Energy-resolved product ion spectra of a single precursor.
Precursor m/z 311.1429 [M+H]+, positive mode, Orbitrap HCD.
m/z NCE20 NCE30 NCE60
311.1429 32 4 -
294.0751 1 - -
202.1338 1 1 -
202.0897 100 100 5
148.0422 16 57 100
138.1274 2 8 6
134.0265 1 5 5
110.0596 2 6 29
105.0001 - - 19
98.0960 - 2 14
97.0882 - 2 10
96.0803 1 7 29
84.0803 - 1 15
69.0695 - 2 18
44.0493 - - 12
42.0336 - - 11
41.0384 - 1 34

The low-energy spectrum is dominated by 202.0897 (C9H16NO2S+), the high-energy spectrum by 148.0422 (C5H10NO2S+).
1. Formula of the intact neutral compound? C15H22N2O3S
2. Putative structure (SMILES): Cc1cccc(OCC2CCCN(S(=O)(=O)C3CC3)C2)n1
